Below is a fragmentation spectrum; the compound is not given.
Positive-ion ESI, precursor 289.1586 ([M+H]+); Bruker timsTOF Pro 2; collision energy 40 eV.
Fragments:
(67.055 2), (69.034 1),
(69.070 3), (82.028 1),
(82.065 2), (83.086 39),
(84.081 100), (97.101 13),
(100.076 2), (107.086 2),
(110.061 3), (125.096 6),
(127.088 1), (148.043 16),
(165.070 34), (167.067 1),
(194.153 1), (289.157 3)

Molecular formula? C13H24N2O3S. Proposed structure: CC(C)(CC(=O)N1CCCC(S(N)(=O)=O)C1)C1CC1.
